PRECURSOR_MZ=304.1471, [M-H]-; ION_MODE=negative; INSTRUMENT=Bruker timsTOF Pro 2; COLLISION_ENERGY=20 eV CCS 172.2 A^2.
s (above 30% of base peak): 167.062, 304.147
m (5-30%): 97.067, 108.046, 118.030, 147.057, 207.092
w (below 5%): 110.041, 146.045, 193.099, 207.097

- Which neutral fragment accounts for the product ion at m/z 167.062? C8H11NO
- what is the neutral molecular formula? C16H20FN3O2
- Identify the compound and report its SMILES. CCC(NCC(=O)Nc1ccccc1F)c1c(C)noc1C
